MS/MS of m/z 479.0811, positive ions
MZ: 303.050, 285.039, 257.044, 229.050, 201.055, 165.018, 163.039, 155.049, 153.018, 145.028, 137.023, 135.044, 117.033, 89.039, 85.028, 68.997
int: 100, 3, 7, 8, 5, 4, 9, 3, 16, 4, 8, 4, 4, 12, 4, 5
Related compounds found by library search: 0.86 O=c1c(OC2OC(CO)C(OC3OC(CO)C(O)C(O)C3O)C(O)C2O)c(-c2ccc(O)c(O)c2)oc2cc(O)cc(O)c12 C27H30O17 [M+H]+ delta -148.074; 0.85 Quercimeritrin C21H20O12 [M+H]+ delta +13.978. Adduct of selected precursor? [M+H]+. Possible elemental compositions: C18H10N10O7 (+0.9 ppm), C21H18O13 (-1.9 ppm), C16H26ClF2N2O4PS2 (+2.1 ppm), C17H21Cl2FN6O3S (-3.9 ppm); 254 CHNOPSFCl formulas within 5 ppm. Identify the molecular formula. C21H18O13. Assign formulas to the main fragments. 303.050 C15H11O7+, 257.044 C14H9O5+, 163.039 C9H7O3+, 153.018 C7H5O4+, 68.997 C3HO2+. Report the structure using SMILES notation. O=C(O)C1OC(Oc2c(-c3ccc(O)c(O)c3)oc3cc(O)cc(O)c3c2=O)C(O)C(O)C1O. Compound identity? quercetin 3-O-glucuronide. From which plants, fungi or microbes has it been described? Vitis vinifera, Betula pendula, among others. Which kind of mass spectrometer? Orbitrap ID-X, MSn scans merged into one pseudo-MS2. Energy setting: merged NCE 15/20/40/60.
